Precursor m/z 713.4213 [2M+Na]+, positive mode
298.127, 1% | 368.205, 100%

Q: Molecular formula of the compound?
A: C18H27N5O2
Q: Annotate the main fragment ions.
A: 368.205 C18H27N5NaO2+
Q: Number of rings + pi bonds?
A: 8
Q: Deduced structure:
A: CCc1c(C(=O)NCc2cc3n(n2)CCCO3)cnn1C(CC)CC
Q: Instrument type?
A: Bruker timsTOF Pro 2
Q: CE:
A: 60 eV
Q: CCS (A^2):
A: 266.0
